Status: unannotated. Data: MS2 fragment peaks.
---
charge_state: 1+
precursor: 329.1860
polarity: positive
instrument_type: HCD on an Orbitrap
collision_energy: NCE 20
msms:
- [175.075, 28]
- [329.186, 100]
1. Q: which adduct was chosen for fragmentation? [M+H]+
2. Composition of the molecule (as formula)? C19H24N2O3
3. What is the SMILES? CC1(C)COc2c(C(=O)N3CCC4(CC3)CNC(=O)C4)cccc21
